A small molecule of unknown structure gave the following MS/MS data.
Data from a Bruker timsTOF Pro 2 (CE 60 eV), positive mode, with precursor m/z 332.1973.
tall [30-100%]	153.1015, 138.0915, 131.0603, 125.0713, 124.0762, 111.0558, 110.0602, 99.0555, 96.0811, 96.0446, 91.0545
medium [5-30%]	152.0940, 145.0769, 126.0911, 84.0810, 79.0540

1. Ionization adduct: [M+H]+
2. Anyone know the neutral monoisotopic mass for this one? 331.1896
3. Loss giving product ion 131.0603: C10H19NO3
4. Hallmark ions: 84.0810 = tetrahydropyridinium (piperidine type)
5. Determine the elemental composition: C18H25N3O3
6. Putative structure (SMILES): Cc1cccc(OCCNC(=O)N2CCCC3C(=O)N(C)CC32)c1
